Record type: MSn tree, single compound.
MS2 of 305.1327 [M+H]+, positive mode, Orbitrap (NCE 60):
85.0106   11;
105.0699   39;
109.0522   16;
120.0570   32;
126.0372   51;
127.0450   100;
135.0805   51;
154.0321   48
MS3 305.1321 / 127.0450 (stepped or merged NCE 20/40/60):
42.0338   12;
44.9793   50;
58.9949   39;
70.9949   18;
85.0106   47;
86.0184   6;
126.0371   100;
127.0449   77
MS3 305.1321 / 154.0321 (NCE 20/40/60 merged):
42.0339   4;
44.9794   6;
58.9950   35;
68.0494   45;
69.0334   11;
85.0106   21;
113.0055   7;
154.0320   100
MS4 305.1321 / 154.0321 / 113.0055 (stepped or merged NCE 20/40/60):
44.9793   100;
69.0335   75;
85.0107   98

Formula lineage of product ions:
C16H21N2O2S+, minus C10H12NO2 gives C6H9NS+
C16H21N2O2S+, minus C9H13NO gives C7H8NOS+, minus C2H3N gives C5H5OS+
Chemical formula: C16H20N2O2S
Propose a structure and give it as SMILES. COc1ccc(CCNC(=O)Cc2sc(C)nc2C)cc1
